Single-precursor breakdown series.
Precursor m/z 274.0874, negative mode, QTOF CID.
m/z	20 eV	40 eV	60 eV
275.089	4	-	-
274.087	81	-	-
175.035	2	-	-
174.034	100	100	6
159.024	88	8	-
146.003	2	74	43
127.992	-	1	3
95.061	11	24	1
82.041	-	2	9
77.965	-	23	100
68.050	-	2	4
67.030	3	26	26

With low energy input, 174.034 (C5H8N3O2S-) is the prominent product ion; with high energy input, 77.965 (NO2S-) is.
adduct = [M-H]-
formula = C10H17N3O4S
name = 2-(1-ethyl-1H-pyrazole-5-sulfonamido)-3-methylbutanoic acid
smiles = CCn1nccc1S(=O)(=O)NC(C(=O)O)C(C)C
